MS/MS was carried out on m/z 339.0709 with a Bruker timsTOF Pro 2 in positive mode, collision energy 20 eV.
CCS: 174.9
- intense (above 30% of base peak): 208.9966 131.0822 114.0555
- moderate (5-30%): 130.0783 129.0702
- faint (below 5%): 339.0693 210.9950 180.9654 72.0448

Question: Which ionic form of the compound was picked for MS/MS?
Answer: [M+H]+
Question: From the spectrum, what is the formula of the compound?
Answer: C15H19BrN2O2
Question: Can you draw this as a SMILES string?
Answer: CC(=O)NCCC(=O)NC1(c2cccc(Br)c2)CCC1
